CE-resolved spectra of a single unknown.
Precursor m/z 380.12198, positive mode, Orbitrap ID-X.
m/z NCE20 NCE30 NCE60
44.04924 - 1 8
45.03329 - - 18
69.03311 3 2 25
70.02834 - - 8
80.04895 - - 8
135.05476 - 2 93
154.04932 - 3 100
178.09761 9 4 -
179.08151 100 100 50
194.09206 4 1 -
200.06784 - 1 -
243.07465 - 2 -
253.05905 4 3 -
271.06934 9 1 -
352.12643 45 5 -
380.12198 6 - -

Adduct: [M+H]+
Fragments: 352.12643 C17H17F3N3O2+, 179.08151 C9H11N2O2+, 135.05476 C7H7N2O+, 69.03311 C4H5O+
Formula: C18H16F3N3O3
Smiles: O=C1NCCN(C(=O)c2cc(C3CC3)on2)C1c1ccc(C(F)(F)F)cc1
